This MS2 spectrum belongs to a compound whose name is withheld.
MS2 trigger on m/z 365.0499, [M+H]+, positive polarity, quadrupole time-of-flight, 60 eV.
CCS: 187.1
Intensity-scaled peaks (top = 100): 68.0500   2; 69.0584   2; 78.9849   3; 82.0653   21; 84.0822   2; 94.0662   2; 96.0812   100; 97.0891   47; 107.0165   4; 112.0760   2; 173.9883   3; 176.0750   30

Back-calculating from [M+H]+, 365.0499 - 1.0073 yields a neutral mass of 364.0426 Da.
165 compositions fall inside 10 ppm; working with C14H18Cl2N2O3S (+3.0 ppm; RDBE 6).
Reading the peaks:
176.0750 C7H14NO2S+, loss of C7H5Cl2NO
107.0165 C3H7O2S+, loss of C11H12Cl2N2O
97.0891 C6H11N+, loss of C8H8Cl2NO3S
96.0812 C6H10N+, loss of C8H9Cl2NO3S
82.0653 C5H8N+, loss of C9H11Cl2NO3S
Give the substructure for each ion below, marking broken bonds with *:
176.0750 *C1CCCN1CCS(C)(=O)=O
107.0165 *CCS(C)(=O)=O
97.0891 *CCN1CCCC1*
96.0812 *CCN1CCCC1*
All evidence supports C14H18Cl2N2O3S with the connectivity CS(=O)(=O)CCN1CCCC1C(=O)Nc1cc(Cl)cc(Cl)c1.
